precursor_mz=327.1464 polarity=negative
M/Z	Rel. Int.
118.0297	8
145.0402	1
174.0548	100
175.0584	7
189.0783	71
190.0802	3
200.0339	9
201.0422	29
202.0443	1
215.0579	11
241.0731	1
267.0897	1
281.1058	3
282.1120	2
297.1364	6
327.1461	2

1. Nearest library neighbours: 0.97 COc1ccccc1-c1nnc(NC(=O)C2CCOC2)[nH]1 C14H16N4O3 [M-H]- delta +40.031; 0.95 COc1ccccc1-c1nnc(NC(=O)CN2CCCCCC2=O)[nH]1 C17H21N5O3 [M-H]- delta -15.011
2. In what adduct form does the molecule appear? [M-H]-
3. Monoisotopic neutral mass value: 328.1535
4. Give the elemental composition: C17H20N4O3
5. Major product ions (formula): 297.1364 C16H17N4O2-; 281.1058 C15H13N4O2-; 215.0579 C10H7N4O2-; 201.0422 C9H5N4O2-; 189.0783 C9H9N4O-; 118.0297 C7H4NO-
6. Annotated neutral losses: CH2O (formaldehyde) to 297.1364
7. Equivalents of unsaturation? 10
8. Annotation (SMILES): C=C(C)C1OCCC1C(=O)Nc1nnc(-c2ccccc2OC)[nH]1
9. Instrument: Bruker timsTOF Pro 2
10. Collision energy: 40 eV
11. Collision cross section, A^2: 184.1
